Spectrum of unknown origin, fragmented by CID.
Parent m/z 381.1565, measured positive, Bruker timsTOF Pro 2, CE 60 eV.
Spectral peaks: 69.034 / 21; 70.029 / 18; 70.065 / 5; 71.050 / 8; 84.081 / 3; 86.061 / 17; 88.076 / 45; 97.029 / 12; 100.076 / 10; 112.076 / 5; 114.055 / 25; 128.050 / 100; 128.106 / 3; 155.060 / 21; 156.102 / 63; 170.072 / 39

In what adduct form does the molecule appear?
[M+H]+
Monoisotopic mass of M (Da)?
380.1485
Report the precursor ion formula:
C20H21N4O4+
Product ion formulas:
170.072 C10H8N3+; 156.102 C8H14NO2+; 128.050 C9H6N+; 114.055 C5H8NO2+; 88.076 C4H10NO+; 86.061 C4H8NO+; 70.029 C3H4NO+; 69.034 C4H5O+
Annotation, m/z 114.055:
C5H8NO2+
Loss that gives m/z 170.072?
C10H13NO4
Fingerprint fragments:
100.076 = methylene-morpholinium
What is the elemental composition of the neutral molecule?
C20H20N4O4
Double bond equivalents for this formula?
13
Groups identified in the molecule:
amide; benzene ring; pyridine; morpholine
Q: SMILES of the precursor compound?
O=C(C1CCC(c2nc(-c3nccc4ccccc34)no2)O1)N1CCOCC1
